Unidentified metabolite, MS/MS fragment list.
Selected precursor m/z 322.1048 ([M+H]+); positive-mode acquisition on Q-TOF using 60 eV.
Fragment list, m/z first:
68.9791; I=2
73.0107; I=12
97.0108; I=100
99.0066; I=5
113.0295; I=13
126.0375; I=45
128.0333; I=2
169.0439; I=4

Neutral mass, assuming [M+H]+: 322.1048 - 1.0073 = 321.0975 Da.
Mass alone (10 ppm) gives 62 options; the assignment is C15H19N3OS2, error +1.8 ppm, RDBE 8.
With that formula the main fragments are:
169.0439 C7H9N2OS+, loss of C8H11NS
126.0375 C6H8NS+, loss of C9H12N2OS
113.0295 C5H7NS+, loss of C10H13N2OS
97.0108 C5H5S+, loss of C10H15N3OS
Annotated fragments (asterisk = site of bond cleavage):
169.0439 *C(=O)NCCc1nc(C)cs1
126.0375 *CCc1nc(C)cs1
113.0295 *Cc1nc(C)cs1
97.0108 *Cc1cccs1
Annotation: C1(N(Cc2cccs2)C(=O)NCCc2nc(C)cs2)CC1, C15H19N3OS2
